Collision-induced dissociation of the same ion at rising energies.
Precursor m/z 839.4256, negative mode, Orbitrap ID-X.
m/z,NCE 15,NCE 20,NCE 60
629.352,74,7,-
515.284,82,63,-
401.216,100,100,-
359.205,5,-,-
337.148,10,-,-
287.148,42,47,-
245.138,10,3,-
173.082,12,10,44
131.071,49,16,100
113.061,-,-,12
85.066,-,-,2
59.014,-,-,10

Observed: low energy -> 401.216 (C20H33O8-) base peak; high energy -> 131.071 (C6H11O3-) base peak.
1. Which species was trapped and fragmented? [M+HCOO]-
2. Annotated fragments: 629.352 C32H53O12-, 515.284 C26H43O10-, 401.216 C20H33O8-, 337.148 C14H25O9-, 287.148 C14H23O6-, 245.138 C12H21O5-, 173.082 C8H13O4-, 131.071 C6H11O3-
3. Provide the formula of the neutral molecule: C38H66O17
4. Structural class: Organic acids and derivatives > Carboxylic acids and derivatives > Hexacarboxylic acids and derivatives
5. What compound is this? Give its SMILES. CCC(C)C(OC(C)=O)C(=O)OC(C(=O)OC(C(=O)OC(C(=O)OC(C(=O)OCC(O)C(O)C(O)C(O)CO)C(C)CC)C(C)CC)C(C)CC)C(C)CC
